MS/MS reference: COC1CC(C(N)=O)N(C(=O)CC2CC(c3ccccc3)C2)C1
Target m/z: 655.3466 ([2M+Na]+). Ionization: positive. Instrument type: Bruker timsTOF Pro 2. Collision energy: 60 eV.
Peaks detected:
339.1689 100
235.1061 4
170.1543 12
144.0807 3
